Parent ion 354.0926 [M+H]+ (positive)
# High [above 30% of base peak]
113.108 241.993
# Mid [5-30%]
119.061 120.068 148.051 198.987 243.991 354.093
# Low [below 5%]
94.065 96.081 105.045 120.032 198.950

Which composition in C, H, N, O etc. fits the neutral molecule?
C14H20BrN5O
Formula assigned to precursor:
C14H21BrN5O+
Determine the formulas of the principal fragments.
241.993 C8H9BrN3O+, 120.068 C7H8N2+, 113.108 C6H13N2+
SMILES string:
CN(C)c1cc(NC(=O)N2CC3CCC2CN3)ncc1Br
Instrument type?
Bruker timsTOF Pro 2
Collision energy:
20/40/60 eV combined
CCS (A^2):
179.0
